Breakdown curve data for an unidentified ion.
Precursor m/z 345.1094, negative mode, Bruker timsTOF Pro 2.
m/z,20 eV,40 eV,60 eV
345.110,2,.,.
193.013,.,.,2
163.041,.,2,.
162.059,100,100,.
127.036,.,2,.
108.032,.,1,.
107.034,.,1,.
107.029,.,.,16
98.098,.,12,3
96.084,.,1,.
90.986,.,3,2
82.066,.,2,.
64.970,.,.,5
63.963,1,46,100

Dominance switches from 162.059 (C6H12NO2S-) to 63.963 (O2S-) across the collision energy range.
Q: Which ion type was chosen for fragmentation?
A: [M-H]-
Q: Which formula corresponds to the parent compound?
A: C15H20F2N2O3S
Q: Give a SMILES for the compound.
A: Cc1cc(F)c(CNC(=O)N2CCS(=O)(=O)CCC2C)c(F)c1
Q: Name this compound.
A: N-[(2,6-difluoro-4-methylphenyl)methyl]-5-methyl-1,1-dioxo-1lambda6,4-thiazepane-4-carboxamide
